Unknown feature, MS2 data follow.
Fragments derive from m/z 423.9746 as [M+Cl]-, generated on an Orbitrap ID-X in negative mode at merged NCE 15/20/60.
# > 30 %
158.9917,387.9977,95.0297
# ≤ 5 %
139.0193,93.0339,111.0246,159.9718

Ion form [M+Cl]-; neutral M computed as 423.9746 - 34.9694 = 389.0052.
formula_candidates=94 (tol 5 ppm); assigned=C16H14Cl2FNO3S; error=-0.9 ppm; rdbe=9
Going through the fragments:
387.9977 C16H13Cl2FNO3S-, loss of hydrogen chloride (ClH)
158.9917 C6H4FO2S-, loss of C10H10Cl3NO
95.0297 C6H4F-, loss of C10H10Cl3NO3S
Correct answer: O=C(CCCS(=O)(=O)c1ccc(F)cc1)Nc1cccc(Cl)c1Cl with formula C16H14Cl2FNO3S
